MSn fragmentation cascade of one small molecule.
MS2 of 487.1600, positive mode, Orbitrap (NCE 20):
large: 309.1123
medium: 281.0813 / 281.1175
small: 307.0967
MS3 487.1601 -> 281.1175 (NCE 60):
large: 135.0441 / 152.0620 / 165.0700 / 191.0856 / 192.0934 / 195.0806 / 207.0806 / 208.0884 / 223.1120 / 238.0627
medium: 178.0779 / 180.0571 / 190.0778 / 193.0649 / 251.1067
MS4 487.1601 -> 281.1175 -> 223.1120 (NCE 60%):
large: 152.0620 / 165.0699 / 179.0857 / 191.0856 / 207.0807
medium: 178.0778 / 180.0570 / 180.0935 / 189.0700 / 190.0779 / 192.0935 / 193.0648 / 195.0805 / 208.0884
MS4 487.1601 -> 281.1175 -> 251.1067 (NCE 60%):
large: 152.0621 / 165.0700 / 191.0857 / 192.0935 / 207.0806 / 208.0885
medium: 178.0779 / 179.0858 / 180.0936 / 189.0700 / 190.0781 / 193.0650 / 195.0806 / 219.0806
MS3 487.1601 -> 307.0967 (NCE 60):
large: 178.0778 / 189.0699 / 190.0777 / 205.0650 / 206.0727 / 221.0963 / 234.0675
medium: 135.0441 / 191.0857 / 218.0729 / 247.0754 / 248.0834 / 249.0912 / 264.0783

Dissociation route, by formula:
C25H27O10+ -(C7H10O7)-> C18H17O3+ -(C2H2O2)-> C16H15O+
C25H27O10+ -(C7H10O7)-> C18H17O3+ -(CH2O)-> C17H15O2+
C25H27O10+ -(C6H12O6)-> C19H15O4+
Question: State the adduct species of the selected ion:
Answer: [M+H-H2O]+
Question: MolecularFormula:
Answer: C25H28O11
Question: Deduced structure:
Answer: COc1cc(C(O)CCOC2OC(CO)C(O)C(O)C2O)cc2cc(-c3ccc4c(c3)OCO4)oc12
Question: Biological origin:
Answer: Styrax obassis
